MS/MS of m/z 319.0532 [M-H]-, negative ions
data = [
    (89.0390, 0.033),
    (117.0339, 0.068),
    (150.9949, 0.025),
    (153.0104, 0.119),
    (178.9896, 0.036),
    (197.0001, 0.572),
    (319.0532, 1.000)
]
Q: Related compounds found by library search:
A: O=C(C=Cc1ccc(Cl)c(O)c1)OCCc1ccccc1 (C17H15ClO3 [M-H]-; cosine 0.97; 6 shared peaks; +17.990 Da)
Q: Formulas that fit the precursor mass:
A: C20H13ClO2 (+0.2 ppm), C13H13ClN6S (-1.9 ppm), C18H9FN2O3 (+2.4 ppm), C17H14ClFO3 (-3.4 ppm), C18H12N2O2S (-4.6 ppm); 47 CHNOPSFCl formulas within 5 ppm
Q: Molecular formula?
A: C17H14ClFO3
Q: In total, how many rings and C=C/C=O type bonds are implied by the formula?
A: 10
Q: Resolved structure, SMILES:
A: c1cc(F)ccc1CCOC(=O)C=Cc1ccc(Cl)c(O)c1
Q: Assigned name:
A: (E)-4-FLUOROPHENETHYL 3-(4-CHLORO-3-HYDROXYPHENYL)ACRYLATE
Q: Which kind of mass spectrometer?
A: Orbitrap ID-X
Q: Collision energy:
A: stepped or merged NCE 20/45/60
